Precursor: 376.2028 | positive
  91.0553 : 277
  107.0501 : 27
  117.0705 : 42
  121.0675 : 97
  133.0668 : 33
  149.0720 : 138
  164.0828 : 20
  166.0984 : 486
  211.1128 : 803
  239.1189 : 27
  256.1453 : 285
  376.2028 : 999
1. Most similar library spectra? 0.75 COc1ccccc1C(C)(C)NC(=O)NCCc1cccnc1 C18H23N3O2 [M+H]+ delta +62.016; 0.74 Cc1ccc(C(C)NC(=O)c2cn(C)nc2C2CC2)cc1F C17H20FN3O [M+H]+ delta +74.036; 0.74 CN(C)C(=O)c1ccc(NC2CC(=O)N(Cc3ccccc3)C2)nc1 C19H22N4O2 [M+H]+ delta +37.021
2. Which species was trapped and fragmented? [M+H]+
3. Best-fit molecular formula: C23H25N3O2
4. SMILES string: CC(NC(=O)C1CC1c1cnn(C)c1)c1cccc(OCc2ccccc2)c1
5. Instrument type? Bruker timsTOF Pro 2
6. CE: 20 eV
7. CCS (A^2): 188.6
